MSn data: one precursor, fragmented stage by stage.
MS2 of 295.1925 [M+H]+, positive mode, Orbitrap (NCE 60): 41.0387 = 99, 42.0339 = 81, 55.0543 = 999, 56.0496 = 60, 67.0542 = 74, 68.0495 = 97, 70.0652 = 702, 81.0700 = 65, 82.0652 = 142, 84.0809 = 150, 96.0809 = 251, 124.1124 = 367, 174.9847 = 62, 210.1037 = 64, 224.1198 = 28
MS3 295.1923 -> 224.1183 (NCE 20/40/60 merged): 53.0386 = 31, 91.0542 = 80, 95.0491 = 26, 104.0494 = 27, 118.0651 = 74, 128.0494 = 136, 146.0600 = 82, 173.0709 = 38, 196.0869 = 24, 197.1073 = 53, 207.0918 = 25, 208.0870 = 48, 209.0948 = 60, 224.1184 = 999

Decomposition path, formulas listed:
C18H23N4+ -(C4H9N)-> C14H14N3+
1. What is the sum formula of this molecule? C18H22N4
2. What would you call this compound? N-(1-cyclopropylpiperidin-4-yl)-5-phenylpyrazin-2-amine
3. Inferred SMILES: c1ccc(-c2cnc(NC3CCN(C4CC4)CC3)cn2)cc1
